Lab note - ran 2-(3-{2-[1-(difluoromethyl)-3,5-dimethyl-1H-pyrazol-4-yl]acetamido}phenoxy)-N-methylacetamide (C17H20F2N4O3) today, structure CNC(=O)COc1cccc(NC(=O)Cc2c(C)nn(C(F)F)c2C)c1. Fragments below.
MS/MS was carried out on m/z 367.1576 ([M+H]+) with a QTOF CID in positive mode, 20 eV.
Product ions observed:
347.1521[2][C17H20FN4O3+]  327.1466[24][C17H19N4O3+]  299.1508[100]  286.1193[29][C15H16N3O3+]  281.1405[5]  258.1244[24]  163.0873[27]  137.0716[6]
109.0764[18][C6H9N2+]
Collision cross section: 173.3
